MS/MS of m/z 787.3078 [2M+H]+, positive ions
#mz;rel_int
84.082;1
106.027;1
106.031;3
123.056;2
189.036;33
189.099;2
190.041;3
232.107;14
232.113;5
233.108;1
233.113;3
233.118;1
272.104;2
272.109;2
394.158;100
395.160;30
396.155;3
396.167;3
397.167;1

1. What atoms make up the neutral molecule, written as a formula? C22H20FN3O3
2. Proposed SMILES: O=C(NC1CCN(C(=O)c2ccc(-c3ccc(F)cc3)o2)CC1)c1cccnc1
3. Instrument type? Bruker timsTOF Pro 2
4. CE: stepped 20/40/60 eV
5. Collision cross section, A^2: 265.1
